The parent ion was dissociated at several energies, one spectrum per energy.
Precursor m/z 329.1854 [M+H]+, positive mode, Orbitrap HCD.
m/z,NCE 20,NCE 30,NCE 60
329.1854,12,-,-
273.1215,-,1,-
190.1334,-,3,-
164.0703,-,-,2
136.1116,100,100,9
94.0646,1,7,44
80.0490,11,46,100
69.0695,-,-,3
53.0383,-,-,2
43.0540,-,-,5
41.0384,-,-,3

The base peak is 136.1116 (C9H14N+) when the collision energy is low and 80.0490 (C5H6N+) when it is high.
Top-ranked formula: C19H24N2O3. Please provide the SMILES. CC(C)CC(C(=O)Nc1ccc2c(c1)OCCCO2)n1cccc1.
